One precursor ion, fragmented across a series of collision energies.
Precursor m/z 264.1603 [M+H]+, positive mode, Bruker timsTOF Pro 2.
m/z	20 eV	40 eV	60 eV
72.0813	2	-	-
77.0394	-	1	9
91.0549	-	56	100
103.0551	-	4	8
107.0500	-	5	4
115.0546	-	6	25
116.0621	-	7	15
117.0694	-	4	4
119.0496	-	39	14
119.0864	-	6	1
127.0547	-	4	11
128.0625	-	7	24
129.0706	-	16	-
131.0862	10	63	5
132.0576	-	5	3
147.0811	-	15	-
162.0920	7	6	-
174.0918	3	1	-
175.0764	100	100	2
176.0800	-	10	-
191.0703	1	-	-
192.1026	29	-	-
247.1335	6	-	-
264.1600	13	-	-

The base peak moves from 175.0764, C11H11O2+, at the lowest energy to 91.0549, C7H7+, at the highest.
Fragments	192.1026 C11H14NO2+, 175.0764 C11H11O2+, 147.0811 C10H11O+, 131.0862 C10H11+, 129.0706 C10H9+, 128.0625 C10H8+, 127.0547 C10H7+, 119.0496 C8H7O+
Formula	C15H21NO3
Smiles	CC(C)(CO)NC(=O)c1cccc(C2CCOC2)c1
Name	N-(1-hydroxy-2-methylpropan-2-yl)-3-(oxolan-3-yl)benzamide
